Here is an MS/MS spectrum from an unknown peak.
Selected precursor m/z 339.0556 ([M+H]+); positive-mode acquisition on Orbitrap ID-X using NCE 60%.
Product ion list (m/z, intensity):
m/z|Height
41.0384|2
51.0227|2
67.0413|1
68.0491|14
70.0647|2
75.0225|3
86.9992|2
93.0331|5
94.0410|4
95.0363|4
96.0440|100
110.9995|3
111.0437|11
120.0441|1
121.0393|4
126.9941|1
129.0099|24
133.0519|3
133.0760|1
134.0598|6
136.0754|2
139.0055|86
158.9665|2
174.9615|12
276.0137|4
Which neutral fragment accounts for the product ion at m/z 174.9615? C9H12N2O. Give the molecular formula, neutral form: C15H15ClN2O3S. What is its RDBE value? 9. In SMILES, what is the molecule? O=S(=O)(c1ccccc1Cl)N1CC(COc2cccnc2)C1.
